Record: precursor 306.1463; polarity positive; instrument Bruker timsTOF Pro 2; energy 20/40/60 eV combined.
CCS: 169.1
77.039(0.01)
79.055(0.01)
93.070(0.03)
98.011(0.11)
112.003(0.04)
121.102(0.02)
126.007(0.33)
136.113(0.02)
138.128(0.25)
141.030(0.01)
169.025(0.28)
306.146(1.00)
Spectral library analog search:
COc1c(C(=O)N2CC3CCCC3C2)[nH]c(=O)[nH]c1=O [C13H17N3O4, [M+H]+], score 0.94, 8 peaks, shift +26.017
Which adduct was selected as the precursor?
[M+H]+
Possible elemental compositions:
C15H19N3O4 (+4.8 ppm), C12H20F5NO2 (-7.9 ppm), C11H21FN5O2P (-8.7 ppm); 28 CHNOPSFCl formulas within 10 ppm
What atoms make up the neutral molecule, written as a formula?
C15H19N3O4
Elucidated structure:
COc1c(C(=O)N2CC3C4CCC(C4)C3C2)[nH]c(=O)[nH]c1=O
